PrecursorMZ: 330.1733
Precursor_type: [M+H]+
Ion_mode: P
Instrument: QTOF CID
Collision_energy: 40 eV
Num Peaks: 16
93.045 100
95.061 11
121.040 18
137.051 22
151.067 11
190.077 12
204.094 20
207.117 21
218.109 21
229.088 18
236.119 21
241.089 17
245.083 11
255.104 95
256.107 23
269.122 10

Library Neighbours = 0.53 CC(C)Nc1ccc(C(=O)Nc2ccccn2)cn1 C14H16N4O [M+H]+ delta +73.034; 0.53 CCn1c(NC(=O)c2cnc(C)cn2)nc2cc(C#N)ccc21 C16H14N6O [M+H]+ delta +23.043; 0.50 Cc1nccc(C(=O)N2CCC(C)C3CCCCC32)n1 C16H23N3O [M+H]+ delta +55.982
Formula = C17H20FN5O
Fragments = 255.104 C14H12FN4+; 137.051 C7H6FN2+; 93.045 C5H5N2+
Smiles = Cc1cnc(C(=O)Nc2cc(F)ccc2N2CCN(C)CC2)cn1
